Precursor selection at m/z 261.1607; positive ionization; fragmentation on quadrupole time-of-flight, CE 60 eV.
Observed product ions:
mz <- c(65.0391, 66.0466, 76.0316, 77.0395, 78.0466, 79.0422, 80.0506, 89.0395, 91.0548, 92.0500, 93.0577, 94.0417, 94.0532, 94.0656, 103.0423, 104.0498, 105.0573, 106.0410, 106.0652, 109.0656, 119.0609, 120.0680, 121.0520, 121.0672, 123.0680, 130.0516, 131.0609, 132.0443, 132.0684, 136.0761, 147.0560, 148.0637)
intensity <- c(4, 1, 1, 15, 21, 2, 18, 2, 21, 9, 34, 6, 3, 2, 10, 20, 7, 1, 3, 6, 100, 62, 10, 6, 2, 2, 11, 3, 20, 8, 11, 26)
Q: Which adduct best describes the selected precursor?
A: [M+H]+
Q: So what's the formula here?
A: C15H20N2O2
Q: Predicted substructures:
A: methoxy, benzene ring
Q: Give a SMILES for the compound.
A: n1oc(CC(C)CC)nc1Cc1cccc(OC)c1
Q: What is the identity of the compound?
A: 3-[(3-methoxyphenyl)methyl]-5-(2-methylbutyl)-1,2,4-oxadiazole
